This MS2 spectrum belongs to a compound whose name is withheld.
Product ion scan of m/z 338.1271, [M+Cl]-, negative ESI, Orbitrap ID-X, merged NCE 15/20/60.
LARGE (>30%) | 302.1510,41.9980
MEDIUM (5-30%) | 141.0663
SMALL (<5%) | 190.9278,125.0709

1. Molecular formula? C16H21N3O3
2. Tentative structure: CCCCC(=O)Nc1nonc1-c1ccc(OCC)c(C)c1
